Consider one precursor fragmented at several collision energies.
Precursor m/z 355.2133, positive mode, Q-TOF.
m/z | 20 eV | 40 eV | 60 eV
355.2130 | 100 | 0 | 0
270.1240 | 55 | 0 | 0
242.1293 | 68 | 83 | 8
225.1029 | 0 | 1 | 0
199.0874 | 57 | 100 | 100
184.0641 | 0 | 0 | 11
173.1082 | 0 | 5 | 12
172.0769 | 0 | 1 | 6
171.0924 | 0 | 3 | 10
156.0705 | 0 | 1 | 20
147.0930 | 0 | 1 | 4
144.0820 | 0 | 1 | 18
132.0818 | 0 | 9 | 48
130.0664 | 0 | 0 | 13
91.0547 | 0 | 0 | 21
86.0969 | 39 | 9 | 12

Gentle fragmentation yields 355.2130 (C20H27N4O2+) as the main ion, while stronger fragmentation makes 199.0874 (C12H11N2O+) the main ion.
Note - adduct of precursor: [M+H]+. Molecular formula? C20H26N4O2. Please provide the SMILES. Cc1ccccc1-n1ncc(C(=O)NC(C)C(=O)N2CCCCC2)c1C.
